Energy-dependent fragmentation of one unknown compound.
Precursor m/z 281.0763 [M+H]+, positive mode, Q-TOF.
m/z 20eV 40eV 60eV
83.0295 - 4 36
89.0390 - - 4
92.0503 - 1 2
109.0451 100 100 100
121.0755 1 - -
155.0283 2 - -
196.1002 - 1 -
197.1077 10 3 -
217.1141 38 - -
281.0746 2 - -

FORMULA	C13H13FN2O2S
SMILES	c1cc(CS(=O)(=O)Nc2cc(C)ccn2)ccc1F
